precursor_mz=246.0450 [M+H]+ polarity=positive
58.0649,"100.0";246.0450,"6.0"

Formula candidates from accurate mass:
C5H10F2N3O4P (+0.1 ppm), C11H13Cl2NO (+1.2 ppm), C10H7N5OS (+2.4 ppm), C6H12FNO6S (+3.2 ppm), C8H9FN3O3P (+4.8 ppm); 13 CHNOPSFCl formulas within 5 ppm
Suggest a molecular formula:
C11H13Cl2NO
Structurally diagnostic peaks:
58.0649 = dimethyliminium
Class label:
Organooxygen compounds / Carbonyl compounds
Canonical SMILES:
CN(C)CCC(=O)c1ccc(Cl)c(Cl)c1
MS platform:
Orbitrap ID-X
CE:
NCE 15/20/60 merged
